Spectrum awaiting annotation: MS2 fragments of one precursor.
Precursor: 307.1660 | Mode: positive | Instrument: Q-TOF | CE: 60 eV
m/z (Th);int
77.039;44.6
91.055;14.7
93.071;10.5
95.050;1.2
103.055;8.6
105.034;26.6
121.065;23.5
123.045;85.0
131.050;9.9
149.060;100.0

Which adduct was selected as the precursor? [M+H]+
Annotate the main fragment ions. 149.060 C9H9O2+, 123.045 C7H7O2+, 77.039 C6H5+
What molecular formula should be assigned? C16H22N2O4
Identify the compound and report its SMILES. COCC1(C(N)=O)CCCN1Cc1ccc2c(c1)OCCO2
